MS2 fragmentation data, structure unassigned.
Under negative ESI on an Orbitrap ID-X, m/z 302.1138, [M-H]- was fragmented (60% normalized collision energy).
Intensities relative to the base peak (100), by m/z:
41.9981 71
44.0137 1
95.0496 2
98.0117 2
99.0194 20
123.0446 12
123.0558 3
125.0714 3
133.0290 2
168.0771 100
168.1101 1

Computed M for [M-H]-: 302.1138 + 1.0073 = 303.1211
14 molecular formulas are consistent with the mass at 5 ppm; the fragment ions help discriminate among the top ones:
C10H18ClN7O2 +0.1 ppm, 100%
C9H18N7O3P +0.7 ppm, 100%
C10H17F4N3O3 +1.6 ppm, 46%
C15H17N3O4 -2.7 ppm, 100%
Coverage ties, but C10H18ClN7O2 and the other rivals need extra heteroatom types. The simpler C15H17N3O4 is right (-2.7 ppm; RDBE 9).
Identify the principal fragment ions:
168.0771 C7H10N3O2-, loss of C8H6O2
123.0446 C7H7O2-, loss of C8H9N3O2
99.0194 C3H3N2O2-, loss of C12H13NO2
41.9981 CNO-, loss of C14H16N2O3; cyanate
Bond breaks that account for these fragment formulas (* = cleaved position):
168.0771 *N1CCCC2(C1)NC(=O)NC2=O
99.0194 *C1(*)NC(=O)NC1=O
It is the C15H17N3O4 compound drawn as O=C1NC(=O)C2(CCCN(C(=O)Cc3ccc(O)cc3)C2)N1.
